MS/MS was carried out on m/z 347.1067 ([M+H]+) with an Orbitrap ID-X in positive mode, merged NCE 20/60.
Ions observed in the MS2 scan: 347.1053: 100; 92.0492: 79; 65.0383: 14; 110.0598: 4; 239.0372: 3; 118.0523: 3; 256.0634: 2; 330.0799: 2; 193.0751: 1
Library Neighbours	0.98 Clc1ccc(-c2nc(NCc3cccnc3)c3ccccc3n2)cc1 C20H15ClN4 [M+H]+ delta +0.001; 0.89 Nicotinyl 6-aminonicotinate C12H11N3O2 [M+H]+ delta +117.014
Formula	C18H14N6S
